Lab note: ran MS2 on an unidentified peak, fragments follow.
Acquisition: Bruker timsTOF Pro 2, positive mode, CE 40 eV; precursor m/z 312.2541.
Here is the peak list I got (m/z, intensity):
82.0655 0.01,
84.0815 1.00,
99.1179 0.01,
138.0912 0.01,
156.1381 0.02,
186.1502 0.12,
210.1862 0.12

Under [M+H]+, neutral M equals 312.2541 - 1.0073 = 311.2468 Da.
Even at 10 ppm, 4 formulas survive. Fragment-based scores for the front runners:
C18H33NO3 +2.5 ppm, 100%
C16H30FN5 -5.5 ppm, 91%
C11H30FN7O2 +7.5 ppm, 1%
Assigning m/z 186.1502 as C10H20NO2+ works for C18H33NO3; the same peak has no subformula in C16H30FN5.
On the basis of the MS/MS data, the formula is C18H33NO3 (+2.5 ppm; 3 rings and double bonds).
Annotated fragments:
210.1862 C13H24NO+, loss of C5H10O2
186.1502 C10H20NO2+, loss of C8H14O
84.0815 C5H10N+, loss of C13H24O3; tetrahydropyridinium (piperidine type)
Fragment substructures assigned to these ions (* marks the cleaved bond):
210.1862 *C1CCN(C(=O)C(CCC)CCC)CC1
186.1502 *N1CCC(OCC2CCCO2)CC1
84.0815 *C1CCN(*)CC1
Our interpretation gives 1-{4-[(oxolan-2-yl)methoxy]piperidin-1-yl}-2-propylpentan-1-one (C18H33NO3): CCCC(CCC)C(=O)N1CCC(OCC2CCCO2)CC1
